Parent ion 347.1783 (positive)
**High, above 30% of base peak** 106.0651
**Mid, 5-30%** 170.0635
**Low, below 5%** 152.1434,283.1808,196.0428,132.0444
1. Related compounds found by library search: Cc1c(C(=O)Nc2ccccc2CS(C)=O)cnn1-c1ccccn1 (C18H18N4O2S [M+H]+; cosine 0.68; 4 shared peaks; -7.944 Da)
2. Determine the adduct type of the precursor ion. [M+H]+
3. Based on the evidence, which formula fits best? C19H26N2O2S
4. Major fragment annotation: 283.1808 C18H23N2O+, 170.0635 C8H12NOS+, 152.1434 C10H18N+, 106.0651 C7H8N+
5. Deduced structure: C[S+]([O-])Cc1ccccc1NC(=O)NC1CC2CC1C1CCCC21
6. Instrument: Orbitrap ID-X
7. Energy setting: NCE 20
